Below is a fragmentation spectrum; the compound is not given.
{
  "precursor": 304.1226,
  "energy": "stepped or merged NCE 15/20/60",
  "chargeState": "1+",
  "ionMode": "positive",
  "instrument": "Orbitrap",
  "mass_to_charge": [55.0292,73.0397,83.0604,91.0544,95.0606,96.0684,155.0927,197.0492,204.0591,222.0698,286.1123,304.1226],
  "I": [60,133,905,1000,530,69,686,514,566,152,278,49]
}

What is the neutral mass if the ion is [M+H]+? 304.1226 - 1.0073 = 303.1153 Da.
5 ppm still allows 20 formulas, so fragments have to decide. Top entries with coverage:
C14H17N5OS -0.2 ppm, 100%
C13H19ClFN3O2 +1.1 ppm, 86%
C12H19FN3O3P +1.7 ppm, 86%
C11H18FN5O2S -4.0 ppm, 83%
For C14H17N5OS, m/z 155.0927 corresponds to C6H11N4O+; C13H19ClFN3O2 offers no such fragment.
Best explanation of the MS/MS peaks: C14H17N5OS (-0.2 ppm, RDBE 9).
Product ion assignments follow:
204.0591 C10H10N3S+, loss of C4H8N2O
155.0927 C6H11N4O+, loss of C8H7NS
95.0606 C5H7N2+, loss of C9H11N3OS
91.0544 C7H7+, loss of C7H11N5OS; benzyl/tropylium
83.0604 C4H7N2+, loss of C10H11N3OS
Bond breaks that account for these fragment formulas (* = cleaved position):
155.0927 *NNC(=O)Cn1ccc(C)n1
95.0606 *Cn1ccc(C)n1
91.0544 *Cc1ccccc1
83.0604 *n1ccc(C)n1
Structure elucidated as Cc1ccn(CC(=O)NNC(=S)NCc2ccccc2)n1; its formula is C14H17N5OS.
